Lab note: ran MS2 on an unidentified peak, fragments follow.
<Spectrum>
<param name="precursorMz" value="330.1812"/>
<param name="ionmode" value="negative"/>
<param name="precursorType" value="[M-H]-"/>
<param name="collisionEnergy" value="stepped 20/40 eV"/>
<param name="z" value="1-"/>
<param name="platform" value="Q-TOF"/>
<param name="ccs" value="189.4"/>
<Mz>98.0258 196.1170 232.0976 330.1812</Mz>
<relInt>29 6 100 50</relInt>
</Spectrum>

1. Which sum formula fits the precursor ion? C18H24N3O3-
2. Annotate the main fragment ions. 232.0976 C13H14NO3-; 98.0258 C4H4NO2-
3. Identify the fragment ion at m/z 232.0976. C13H14NO3-
4. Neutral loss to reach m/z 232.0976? C5H10N2
5. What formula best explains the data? C18H25N3O3
6. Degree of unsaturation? 8
7. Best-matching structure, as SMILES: COc1ccc(CNC(=O)C2CC(=O)N(C3CN(C)C3)C2)c(C)c1
8. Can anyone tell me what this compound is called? N-[(4-methoxy-2-methylphenyl)methyl]-1-(1-methylazetidin-3-yl)-5-oxopyrrolidine-3-carboxamide
